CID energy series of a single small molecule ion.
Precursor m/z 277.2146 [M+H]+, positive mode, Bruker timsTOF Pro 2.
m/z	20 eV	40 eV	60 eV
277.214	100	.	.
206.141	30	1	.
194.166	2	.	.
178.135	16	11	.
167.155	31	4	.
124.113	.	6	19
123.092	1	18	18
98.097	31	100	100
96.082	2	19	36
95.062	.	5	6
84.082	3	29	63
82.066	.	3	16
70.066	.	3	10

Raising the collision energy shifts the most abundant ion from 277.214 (C14H25N6+) to 98.097 (C6H12N+).
Formula	C14H24N6
Smiles	C1CC(N2CCCC2)CN(Cc2nnnn2C2CC2)C1
